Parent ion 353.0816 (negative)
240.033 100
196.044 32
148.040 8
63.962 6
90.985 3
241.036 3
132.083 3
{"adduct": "[M-H]-", "formula": "C15H18N2O6S", "smiles": "O=C(O)C1COCCN1C(=O)c1cccc(N2CCCS2(=O)=O)c1", "instrument": "Bruker timsTOF Pro 2", "collision_energy": "40 eV", "ccs": "175.8"}
